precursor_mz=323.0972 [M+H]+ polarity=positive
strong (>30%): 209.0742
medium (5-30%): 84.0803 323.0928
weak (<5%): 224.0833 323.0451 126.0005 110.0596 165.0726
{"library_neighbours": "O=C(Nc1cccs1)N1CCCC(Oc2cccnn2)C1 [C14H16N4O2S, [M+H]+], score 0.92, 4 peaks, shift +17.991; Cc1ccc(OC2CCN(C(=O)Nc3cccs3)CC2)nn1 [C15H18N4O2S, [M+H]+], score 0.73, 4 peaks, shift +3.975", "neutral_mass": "322.0900", "candidate_formulas": "C14H15FN4O2S (-0.2 ppm), C12H9F3N8 (-0.9 ppm), C16H16ClFN2O2 (+4.6 ppm); 36 CHNOPSFCl formulas within 5 ppm", "formula": "C14H15FN4O2S", "fragments": "224.0833 C10H11FN3O2+; 209.0742 C10H13N2OS+; 84.0803 C5H10N+", "diagnostic_ions": "84.0803 = tetrahydropyridinium (piperidine type)", "groups": "urea; piperidine; thiophene; pyrimidine; aryl fluoride", "smiles": "O=C(Nc1cccs1)N1CCCC(Oc2ncc(F)cn2)C1", "instrument": "Orbitrap ID-X", "collision_energy": "15% (normalized)"}
